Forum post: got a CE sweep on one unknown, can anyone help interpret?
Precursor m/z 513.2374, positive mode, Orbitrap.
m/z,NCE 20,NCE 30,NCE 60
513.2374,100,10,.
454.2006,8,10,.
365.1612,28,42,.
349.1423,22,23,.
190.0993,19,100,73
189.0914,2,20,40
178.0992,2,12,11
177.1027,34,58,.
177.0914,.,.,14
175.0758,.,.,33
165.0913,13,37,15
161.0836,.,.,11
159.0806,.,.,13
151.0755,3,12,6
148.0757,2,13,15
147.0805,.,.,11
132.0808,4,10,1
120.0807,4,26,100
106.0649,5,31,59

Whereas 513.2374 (C29H32F3N2O3+) is the most intense fragment under gentle conditions, 120.0807 (C8H10N+) prevails under harsh ones.
1. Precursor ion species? [M+H]+
2. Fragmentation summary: 349.1423 C20H20F3O2+, 190.0993 C12H14O2+, 189.0914 C12H13O2+, 178.0992 C11H14O2+, 177.1027 C10H13N2O+, 177.0914 C11H13O2+, 175.0758 C11H11O2+, 165.0913 C10H13O2+
3. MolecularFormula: C29H31F3N2O3
4. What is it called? Almorexant
5. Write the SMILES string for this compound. CNC(=O)C(c1ccccc1)N1CCc2cc(OC)c(OC)cc2C1CCc1ccc(C(F)(F)F)cc1
